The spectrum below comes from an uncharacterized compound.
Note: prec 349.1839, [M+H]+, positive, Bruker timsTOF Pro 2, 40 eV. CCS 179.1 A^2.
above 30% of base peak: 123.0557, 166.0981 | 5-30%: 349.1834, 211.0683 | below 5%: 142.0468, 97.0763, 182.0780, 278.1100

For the [M+H]+ case the neutral comes to 349.1839 - 1.0073 = 348.1766 Da.
Within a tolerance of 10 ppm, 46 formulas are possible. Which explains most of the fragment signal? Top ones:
C18H22F2N4O +1.3 ppm, 99%
C15H23F3N4O2 -2.0 ppm, 93%
C12H24N6O6 +2.6 ppm, 97%
In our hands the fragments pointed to C18H22F2N4O: +1.3 ppm, RDBE 9.
Fragment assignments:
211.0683 C10H9F2N2O+, loss of C8H14N2
166.0981 C8H12N3O+, loss of C10H11F2N
142.0468 C7H6F2N+, loss of C11H17N3O
123.0557 C6H7N2O+, loss of C12H16F2N2
97.0763 C5H9N2+, loss of C13H14F2N2O
Cleavage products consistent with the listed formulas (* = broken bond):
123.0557 *C(=O)c1cc(C)nn1C
97.0763 *c1cc(C)nn1C
Formula C18H22F2N4O - structure Cc1cc(C(=O)N2CCN(c3ccc(F)cc3F)CCC2C)n(C)n1.
